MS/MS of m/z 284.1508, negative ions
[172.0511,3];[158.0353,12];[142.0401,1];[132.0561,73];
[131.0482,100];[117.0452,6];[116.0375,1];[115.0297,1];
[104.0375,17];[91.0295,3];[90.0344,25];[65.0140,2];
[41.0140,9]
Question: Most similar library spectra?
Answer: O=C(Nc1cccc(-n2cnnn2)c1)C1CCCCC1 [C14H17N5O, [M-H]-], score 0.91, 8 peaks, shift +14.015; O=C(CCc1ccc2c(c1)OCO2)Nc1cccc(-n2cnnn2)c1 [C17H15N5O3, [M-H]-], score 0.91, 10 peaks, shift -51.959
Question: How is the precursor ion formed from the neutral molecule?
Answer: [M-H]-
Question: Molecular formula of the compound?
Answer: C15H19N5O
Question: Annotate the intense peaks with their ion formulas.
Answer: 90.0344 C6H4N-
Question: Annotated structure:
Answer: O=C(CC1CCCCC1)Nc1cccc(-n2cnnn2)c1
Question: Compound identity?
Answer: 2-CYCLOHEXYL-N-[3-(1H-1,2,3,4-TETRAAZOL-1-YL)PHENYL]ACETAMIDE
Question: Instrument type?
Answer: Orbitrap ID-X
Question: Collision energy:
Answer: 60% (normalized)
